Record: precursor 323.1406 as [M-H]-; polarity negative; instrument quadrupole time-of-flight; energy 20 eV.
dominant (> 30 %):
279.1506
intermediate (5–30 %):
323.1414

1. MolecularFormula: C19H20N2O3
2. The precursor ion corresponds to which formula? C19H19N2O3-
3. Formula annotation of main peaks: 279.1506 C18H19N2O-
4. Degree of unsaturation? 11
5. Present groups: carboxylic acid, amide, benzene ring, pyridine
6. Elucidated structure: c1ncc(C(=O)O)c(C)c1C(=O)N1CCCC(C)c2ccccc21
